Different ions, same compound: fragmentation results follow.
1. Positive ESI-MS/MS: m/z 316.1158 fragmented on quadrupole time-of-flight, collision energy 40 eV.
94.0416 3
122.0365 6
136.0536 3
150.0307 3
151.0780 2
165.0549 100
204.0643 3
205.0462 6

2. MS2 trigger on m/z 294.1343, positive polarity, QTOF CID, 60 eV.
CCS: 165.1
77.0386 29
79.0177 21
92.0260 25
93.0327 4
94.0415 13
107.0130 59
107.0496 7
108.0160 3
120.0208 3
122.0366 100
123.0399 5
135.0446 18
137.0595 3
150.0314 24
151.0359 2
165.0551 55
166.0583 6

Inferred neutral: 293.1266 from 316.1158 as [M+Na]+; 293.1270 from 294.1343 as [M+H]+
1. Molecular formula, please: C15H19NO5
2. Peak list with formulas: from the [M+Na]+ precursor, 165.0549 C9H9O3+, 122.0365 C7H6O2+
3. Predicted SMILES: COc1ccc(C(=O)NC2(C(=O)O)CCCC2)c(OC)c1
